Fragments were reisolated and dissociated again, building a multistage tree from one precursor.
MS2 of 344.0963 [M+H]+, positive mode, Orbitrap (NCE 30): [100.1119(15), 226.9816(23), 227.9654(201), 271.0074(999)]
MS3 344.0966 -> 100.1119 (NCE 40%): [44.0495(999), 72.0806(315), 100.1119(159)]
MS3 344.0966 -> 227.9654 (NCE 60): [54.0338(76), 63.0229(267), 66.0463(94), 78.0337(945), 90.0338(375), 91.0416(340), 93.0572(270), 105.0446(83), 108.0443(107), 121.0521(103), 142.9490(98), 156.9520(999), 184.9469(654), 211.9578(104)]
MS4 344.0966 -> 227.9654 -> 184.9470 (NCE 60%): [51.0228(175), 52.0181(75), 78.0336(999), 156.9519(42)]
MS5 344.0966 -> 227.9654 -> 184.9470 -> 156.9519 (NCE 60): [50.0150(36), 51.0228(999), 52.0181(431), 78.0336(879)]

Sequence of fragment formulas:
C14H23BrN3O2+ -(C8H9BrN2O2)-> C6H14N+
C14H23BrN3O2+ -(C6H16N2)-> C8H7BrNO2+ -(C2H3O)-> C6H4BrNO+ -(CO)-> C5H4BrN+
{"formula": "C14H22BrN3O2", "smiles": "CCN(CC)CCNC(=O)c1cc(Br)c(N)cc1OC", "name": "bromopride"}
